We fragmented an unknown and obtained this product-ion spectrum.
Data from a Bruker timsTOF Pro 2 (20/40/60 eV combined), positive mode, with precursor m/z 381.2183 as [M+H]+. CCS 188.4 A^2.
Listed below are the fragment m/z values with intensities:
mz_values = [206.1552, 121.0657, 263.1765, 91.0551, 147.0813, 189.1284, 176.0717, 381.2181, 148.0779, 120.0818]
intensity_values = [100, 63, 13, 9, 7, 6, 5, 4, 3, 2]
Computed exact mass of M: 380.2100. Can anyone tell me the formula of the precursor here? C23H29N2O3+. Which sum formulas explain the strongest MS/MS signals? 263.1765 C15H23N2O2+; 206.1552 C13H20NO+; 147.0813 C10H11O+; 121.0657 C8H9O+; 91.0551 C7H7+. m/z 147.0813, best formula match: C10H11O+. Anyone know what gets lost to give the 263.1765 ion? C8H6O. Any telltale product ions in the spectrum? 91.0551 = benzyl/tropylium. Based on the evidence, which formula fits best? C23H28N2O3. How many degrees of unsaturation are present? 11. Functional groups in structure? amide, methoxy, benzene ring. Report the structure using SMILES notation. COc1ccc(C2CCCCCN2C(=O)CNC(=O)Cc2ccccc2)cc1. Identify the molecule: N-{2-[2-(4-methoxyphenyl)azepan-1-yl]-2-oxoethyl}-2-phenylacetamide.
